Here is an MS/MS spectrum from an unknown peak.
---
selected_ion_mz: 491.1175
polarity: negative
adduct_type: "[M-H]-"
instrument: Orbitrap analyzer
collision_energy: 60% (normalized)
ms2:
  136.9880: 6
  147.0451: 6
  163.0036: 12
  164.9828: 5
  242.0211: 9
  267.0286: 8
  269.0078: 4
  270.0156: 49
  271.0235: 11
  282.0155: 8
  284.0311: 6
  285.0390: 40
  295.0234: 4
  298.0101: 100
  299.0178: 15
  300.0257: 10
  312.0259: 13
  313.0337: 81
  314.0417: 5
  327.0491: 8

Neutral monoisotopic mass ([M-H]-): 491.1175 + 1.0073 = 492.1248 Da
Exam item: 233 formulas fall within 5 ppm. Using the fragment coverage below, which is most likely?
C20H24N6O5S2 -0.4 ppm, 100%
C16H20F4N10S2 -0.4 ppm, 99%
C22H27F3O5S2 -0.9 ppm, 98%
C23H24O12 -4.1 ppm, 100%
Fragment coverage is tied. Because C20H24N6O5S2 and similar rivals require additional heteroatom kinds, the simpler C23H24O12 is chosen (-4.1 ppm; RDBE 12).
Sub-formulas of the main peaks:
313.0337 C16H9O7-, loss of C7H14O5
312.0259 C16H8O7-, loss of C7H15O5
300.0257 C15H8O7-, loss of C8H15O5
299.0178 C15H7O7-, loss of C8H16O5
285.0390 C15H9O6-, loss of C8H14O6
271.0235 C14H7O6-, loss of C9H16O6
270.0156 C14H6O6-, loss of C9H17O6
Classification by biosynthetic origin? Shikimates and Phenylpropanoids; Flavonoids; Flavones
Spectrum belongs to jaceoside (C23H24O12); structure given as COc1cc(-c2cc(=O)c3c(O)c(OC)c(OC4OC(CO)C(O)C(O)C4O)cc3o2)ccc1O.
